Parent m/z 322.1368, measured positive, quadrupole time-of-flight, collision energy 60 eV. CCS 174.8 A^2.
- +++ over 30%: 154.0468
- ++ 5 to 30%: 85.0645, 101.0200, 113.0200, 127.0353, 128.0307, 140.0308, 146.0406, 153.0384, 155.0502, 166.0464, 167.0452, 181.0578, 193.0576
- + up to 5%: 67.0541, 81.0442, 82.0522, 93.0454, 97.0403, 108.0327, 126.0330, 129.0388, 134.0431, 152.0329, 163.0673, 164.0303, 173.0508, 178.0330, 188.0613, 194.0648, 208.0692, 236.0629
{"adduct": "[M+H]+", "neutral_mass": "321.1289", "formula": "C16H17F2N3O2", "rdbe": "9", "name": "N-[1-(2,4-difluorophenyl)-5-methyl-1H-pyrazol-4-yl]-3-methyloxolane-3-carboxamide", "smiles": "Cc1c(NC(=O)C2(C)CCOC2)cnn1-c1ccc(F)cc1F"}
